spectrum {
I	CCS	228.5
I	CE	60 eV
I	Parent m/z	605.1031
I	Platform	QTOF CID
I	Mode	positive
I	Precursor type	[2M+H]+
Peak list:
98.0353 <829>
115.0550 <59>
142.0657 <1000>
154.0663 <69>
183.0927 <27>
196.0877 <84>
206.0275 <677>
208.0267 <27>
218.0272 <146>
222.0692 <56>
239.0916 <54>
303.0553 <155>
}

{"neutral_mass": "302.0474", "formula": "C13H10N4O3S", "fragments": "218.0272 C11H8NO2S+; 154.0663 C11H8N+; 142.0657 C10H8N+; 98.0353 C3H4N3O+", "smiles": "S1(=O)(=O)c2cccc3cccc(c23)N1Cc1nc(=O)[nH][nH]1"}
